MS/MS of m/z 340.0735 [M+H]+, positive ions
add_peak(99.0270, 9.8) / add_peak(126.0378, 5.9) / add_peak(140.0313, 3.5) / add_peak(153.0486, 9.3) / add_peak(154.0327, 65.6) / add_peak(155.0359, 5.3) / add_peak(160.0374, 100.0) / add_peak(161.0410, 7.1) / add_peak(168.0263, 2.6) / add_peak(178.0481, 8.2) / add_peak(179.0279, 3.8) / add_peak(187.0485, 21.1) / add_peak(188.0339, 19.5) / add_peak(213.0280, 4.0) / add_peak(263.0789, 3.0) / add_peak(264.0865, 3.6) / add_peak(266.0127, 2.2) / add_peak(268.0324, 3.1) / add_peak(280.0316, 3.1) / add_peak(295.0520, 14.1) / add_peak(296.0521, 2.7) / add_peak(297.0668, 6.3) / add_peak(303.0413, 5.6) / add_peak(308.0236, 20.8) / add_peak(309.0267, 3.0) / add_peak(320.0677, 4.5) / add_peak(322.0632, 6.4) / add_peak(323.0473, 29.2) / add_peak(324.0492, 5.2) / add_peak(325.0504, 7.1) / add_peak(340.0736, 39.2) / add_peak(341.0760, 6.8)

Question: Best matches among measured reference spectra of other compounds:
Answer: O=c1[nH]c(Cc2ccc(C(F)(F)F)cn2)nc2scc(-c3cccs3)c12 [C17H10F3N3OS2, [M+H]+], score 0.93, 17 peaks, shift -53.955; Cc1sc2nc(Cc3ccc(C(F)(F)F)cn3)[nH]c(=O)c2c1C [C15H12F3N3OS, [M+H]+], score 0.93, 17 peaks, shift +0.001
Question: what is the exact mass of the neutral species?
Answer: 339.0653
Question: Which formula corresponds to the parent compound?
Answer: C15H12F3N3OS
Question: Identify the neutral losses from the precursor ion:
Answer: CH3 (a methyl radical) to 325.0504; H3N (ammonia) to 323.0473; H2O (water) to 322.0632; FH (hydrogen fluoride) to 320.0677
Question: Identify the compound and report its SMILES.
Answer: CCc1cc2c(=O)[nH]c(Cc3ccc(C(F)(F)F)cn3)nc2s1
Question: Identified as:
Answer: 6-ethyl-2-{[5-(trifluoromethyl)pyridin-2-yl]methyl}-3H,4H-thieno[2,3-d]pyrimidin-4-one
Question: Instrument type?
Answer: Bruker timsTOF Pro 2
Question: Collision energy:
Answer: 40 eV
Question: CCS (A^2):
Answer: 174.0
